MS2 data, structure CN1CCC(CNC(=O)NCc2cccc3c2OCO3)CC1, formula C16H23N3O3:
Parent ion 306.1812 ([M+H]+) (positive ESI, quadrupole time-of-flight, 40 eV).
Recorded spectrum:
(77.039,2) C6H5+ | (110.097,3) C7H12N+ | (112.113,73) C7H14N+ | (135.045,30) C8H7O2+ | (155.119,100) C8H15N2O+
CCS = 168.6
